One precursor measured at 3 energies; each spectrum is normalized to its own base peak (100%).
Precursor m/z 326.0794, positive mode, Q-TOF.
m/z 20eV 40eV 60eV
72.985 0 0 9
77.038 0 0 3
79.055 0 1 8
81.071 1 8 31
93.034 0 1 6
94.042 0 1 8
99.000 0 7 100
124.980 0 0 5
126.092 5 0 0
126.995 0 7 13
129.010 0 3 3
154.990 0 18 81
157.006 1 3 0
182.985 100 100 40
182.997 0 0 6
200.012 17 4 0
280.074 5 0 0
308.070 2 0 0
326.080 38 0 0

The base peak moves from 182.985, C8H4ClO3+, at the lowest energy to 99.000, C5H4Cl+, at the highest.
adduct	[M+H]+
formula	C15H16ClNO5
smiles	O=C(O)C1CCC(NC(=O)c2cc(Cl)c3c(c2)OCO3)CC1
